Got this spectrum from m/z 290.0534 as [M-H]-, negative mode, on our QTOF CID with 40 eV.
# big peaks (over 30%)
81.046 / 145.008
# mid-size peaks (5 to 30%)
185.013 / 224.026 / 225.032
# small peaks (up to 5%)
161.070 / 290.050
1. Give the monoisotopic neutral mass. 291.0602
2. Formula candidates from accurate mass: C10H17Cl2F2NO2 (+0.8 ppm), C9H11F2N5O2S (+1.8 ppm), C14H8F3N3O (-4.4 ppm); 46 CHNOPSFCl formulas within 10 ppm
3. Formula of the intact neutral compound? C9H11F2N5O2S
4. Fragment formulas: 225.032 C7H7N5O2S-; 224.026 C7H6N5O2S-; 145.008 C4H5N2O2S-; 81.046 C4H5N2-
5. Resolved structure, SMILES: n1(CC(F)F)ccc(NS(=O)(=O)c2cnn(C)c2)n1
